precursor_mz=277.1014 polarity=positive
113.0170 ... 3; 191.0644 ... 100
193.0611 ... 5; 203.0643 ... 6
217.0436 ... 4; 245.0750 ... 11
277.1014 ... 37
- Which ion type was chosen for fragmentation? [M+H]+
- What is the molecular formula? C14H16N2O2S
- Assign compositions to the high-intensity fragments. 245.0750 C13H13N2OS+; 217.0436 C11H9N2OS+; 203.0643 C11H11N2S+; 191.0644 C10H11N2S+; 113.0170 C4H5N2S+
- What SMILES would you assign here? COCCC(=O)Nc1nc(Cc2ccccc2)cs1
- Instrument: Bruker timsTOF Pro 2
- CE: 20 eV
- Collision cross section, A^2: 162.2
